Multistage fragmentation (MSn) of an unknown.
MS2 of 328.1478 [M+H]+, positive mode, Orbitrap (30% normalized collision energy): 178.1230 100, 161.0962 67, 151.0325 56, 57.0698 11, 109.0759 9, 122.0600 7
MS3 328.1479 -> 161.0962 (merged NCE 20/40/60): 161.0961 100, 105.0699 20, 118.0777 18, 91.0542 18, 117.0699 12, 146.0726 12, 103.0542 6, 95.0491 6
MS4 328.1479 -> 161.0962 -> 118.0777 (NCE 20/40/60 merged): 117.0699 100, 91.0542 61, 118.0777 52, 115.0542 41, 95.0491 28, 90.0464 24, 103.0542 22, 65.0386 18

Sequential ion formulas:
C18H22N3OS+ -(C7H9N3S)-> C11H13O+ -(C2H3O)-> C9H10+
Elemental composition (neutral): C18H21N3OS
Canonical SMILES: CC(C)(C)c1ccc(C(=O)NC(=S)Nc2ccc(N)cc2)cc1
What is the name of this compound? Tenovin-3
